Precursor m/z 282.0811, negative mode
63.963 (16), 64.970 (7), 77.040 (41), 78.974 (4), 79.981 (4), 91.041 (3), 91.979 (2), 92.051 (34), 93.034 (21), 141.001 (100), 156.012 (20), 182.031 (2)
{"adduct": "[M-H]-", "formula": "C13H17NO4S", "smiles": "O=C(O)CC1CCCCN1S(=O)(=O)c1ccccc1", "name": "2-[1-(benzenesulfonyl)piperidin-2-yl]acetic acid", "instrument": "Bruker timsTOF Pro 2", "collision_energy": "60 eV", "ccs": "229.7"}
